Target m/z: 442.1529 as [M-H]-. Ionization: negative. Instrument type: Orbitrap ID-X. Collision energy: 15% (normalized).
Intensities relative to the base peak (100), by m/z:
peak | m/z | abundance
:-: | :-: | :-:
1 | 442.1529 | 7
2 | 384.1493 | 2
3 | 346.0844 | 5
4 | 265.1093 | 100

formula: C24H21N5O4
fragments: 346.0844 C19H12N3O4-, 265.1093 C15H13N4O-
smiles: O=c1cc(-c2ccccc2)nc(-n2nc(C)cc2C)n1CC(=O)Nc1ccc2c(c1)OCO2
